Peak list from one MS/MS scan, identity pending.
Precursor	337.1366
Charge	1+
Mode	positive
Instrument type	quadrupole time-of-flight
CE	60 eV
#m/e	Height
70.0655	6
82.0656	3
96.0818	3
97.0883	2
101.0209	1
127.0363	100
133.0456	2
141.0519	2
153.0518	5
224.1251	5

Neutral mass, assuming [M+H]+: 337.1366 - 1.0073 = 336.1293 Da.
Taking C17H18F2N2O3 from the 64 candidates at 10 ppm (+2.3 ppm error, RDBE 9).
Assign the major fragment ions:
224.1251 C13H16F2N+, loss of C4H3NO3
153.0518 C9H7F2+, loss of C8H12N2O3
127.0363 C7H5F2+, loss of C10H14N2O3
96.0818 C6H10N+, loss of C11H9F2NO3
70.0655 C4H8N+, loss of C13H11F2NO3
Cleaved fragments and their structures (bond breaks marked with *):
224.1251 *CN1CCC(Cc2c(F)cccc2F)CC1
127.0363 *Cc1c(F)cccc1F
Formula C17H18F2N2O3 - structure O=C(O)c1coc(CN2CCC(Cc3c(F)cccc3F)CC2)n1.
